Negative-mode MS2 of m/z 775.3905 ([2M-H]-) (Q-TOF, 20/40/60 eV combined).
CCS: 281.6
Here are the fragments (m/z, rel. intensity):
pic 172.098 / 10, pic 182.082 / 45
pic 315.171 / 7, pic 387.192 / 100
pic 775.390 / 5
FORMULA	C21H28N2O5
PRECURSOR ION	C42H55N4O10-
FRAGMENTS	387.192 C21H27N2O5-, 315.171 C18H23N2O3-, 182.082 C9H12NO3-, 172.098 C8H14NO3-
RDBE	9
SMILES	Cc1cccc(N2CC(C(=O)N(CCC(=O)O)C3CCOCC3)CC2=O)c1C
NAME	3-{1-[1-(2,3-dimethylphenyl)-5-oxopyrrolidin-3-yl]-N-(oxan-4-yl)formamido}propanoic acid
